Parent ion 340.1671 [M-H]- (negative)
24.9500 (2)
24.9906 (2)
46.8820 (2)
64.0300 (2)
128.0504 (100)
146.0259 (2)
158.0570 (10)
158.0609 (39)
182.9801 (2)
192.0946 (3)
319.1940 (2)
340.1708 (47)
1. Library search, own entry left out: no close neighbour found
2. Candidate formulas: C19H23N3O3 (+1.3 ppm), C9H21F2N9O3 (+2.4 ppm), C10H28N7O2PS (-5.6 ppm), C12H20FN9O2 (+5.8 ppm), C19H23F4N (-6.7 ppm); 42 CHNOPSFCl formulas within 10 ppm
3. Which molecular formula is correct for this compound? C19H23N3O3
4. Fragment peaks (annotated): 158.0609 C10H8NO-; 128.0504 C9H6N-
5. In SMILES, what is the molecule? COc1cnc2ccccc2c1C(=O)NC1CC(=O)N(C(C)(C)C)C1
6. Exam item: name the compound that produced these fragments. N-(1-tert-butyl-5-oxopyrrolidin-3-yl)-3-methoxyquinoline-4-carboxamide
7. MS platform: Bruker timsTOF Pro 2
8. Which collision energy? stepped 20/40/60 eV
9. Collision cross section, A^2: 193.3
